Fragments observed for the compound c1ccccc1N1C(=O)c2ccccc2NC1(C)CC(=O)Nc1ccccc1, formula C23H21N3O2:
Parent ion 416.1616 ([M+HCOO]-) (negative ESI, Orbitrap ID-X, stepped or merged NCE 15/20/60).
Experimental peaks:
92.0499 / 0.52 (C6H6N-) | 134.0603 / 0.09 (C8H8NO-) | 158.0602 / 0.98 (C10H8NO-) | 251.1177 / 1.00 (C16H15N2O-) | 370.1549 / 0.43 (C23H20N3O2-)
